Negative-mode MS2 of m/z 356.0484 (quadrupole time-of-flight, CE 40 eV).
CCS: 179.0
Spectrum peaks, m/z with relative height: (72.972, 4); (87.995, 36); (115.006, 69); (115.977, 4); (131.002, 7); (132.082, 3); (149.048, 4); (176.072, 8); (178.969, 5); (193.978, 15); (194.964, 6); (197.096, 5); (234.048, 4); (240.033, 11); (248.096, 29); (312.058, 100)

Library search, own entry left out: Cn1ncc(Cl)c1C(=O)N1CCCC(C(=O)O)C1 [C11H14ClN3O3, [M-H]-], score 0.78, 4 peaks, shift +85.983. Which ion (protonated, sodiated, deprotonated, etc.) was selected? [M-H]-. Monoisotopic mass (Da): 357.0550. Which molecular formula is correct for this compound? C14H16ClN3O4S. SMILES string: CC(C)c1cccc(C(=O)O)c1NS(=O)(=O)c1c(Cl)cnn1C.
